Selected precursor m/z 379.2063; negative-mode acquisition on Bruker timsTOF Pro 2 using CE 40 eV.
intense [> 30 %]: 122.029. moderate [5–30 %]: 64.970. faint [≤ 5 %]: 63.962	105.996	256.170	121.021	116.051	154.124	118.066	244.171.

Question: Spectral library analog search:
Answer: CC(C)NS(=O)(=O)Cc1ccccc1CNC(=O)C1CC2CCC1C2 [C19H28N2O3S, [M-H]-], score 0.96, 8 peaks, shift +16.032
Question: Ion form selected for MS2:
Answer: [M-H]-
Question: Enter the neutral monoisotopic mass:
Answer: 380.2134
Question: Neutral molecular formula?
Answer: C20H32N2O3S
Question: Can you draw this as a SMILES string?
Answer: CC(C)NS(=O)(=O)Cc1ccccc1CNC(=O)CCC1CCCCC1
